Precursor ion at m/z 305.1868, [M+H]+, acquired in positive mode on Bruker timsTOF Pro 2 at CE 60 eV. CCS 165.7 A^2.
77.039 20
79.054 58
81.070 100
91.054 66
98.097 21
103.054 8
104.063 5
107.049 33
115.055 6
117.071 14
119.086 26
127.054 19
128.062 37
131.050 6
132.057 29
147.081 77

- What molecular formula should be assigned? C17H24N2O3
- Identify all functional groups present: alcohol; urea; benzene ring
- Tentative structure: O=C(NCCc1ccc2c(c1)CCO2)NCC1CCCC1O
